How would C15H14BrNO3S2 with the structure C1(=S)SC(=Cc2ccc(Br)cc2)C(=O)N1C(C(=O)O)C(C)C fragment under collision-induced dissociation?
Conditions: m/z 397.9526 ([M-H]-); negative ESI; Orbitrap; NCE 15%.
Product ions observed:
57.975(999); 142.033(528); 154.033(333); 210.921(252); 297.899(299); 309.990(396); 353.961(615)
